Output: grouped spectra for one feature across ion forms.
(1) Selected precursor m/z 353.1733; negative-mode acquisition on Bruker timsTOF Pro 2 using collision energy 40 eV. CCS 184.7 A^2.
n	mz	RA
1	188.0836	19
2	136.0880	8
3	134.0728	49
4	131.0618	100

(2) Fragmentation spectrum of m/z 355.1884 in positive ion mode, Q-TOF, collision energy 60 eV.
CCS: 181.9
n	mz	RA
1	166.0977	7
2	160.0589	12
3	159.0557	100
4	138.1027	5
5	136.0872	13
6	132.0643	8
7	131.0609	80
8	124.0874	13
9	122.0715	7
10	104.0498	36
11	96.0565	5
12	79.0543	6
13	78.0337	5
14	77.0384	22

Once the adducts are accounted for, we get 354.1806 from 353.1733 as [M-H]-; 354.1811 from 355.1884 as [M+H]+.
Give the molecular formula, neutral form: C18H22N6O2
Main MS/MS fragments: from the [M+H]+ precursor, 166.0977 C8H12N3O+, 159.0557 C9H7N2O+, 136.0872 C7H10N3+, 131.0609 C8H7N2+, 124.0874 C6H10N3+
Compound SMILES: C1(CN(C)C(=O)c2cn3ccc(C)cc3n2)OCCC1c1nc(C)n[nH]1
